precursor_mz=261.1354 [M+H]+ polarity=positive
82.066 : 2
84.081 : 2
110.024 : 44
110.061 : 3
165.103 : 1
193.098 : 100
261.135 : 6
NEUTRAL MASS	260.1273
FORMULA	C13H16N4O2
FRAGMENTS	193.098 C10H13N2O2+, 110.024 C5H4NO2+
SMILES	Cc1cc(C(=O)N2CCCC2Cn2cccn2)no1
INSTRUMENT	Bruker timsTOF Pro 2
COLLISION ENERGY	stepped 20/40/60 eV
